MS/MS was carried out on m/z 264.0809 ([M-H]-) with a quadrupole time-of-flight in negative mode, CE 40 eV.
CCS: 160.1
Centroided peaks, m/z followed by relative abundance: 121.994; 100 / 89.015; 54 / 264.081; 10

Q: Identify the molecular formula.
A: C12H15N3O2S
Q: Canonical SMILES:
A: CC1COCCN1CC(=O)Nc1sccc1C#N
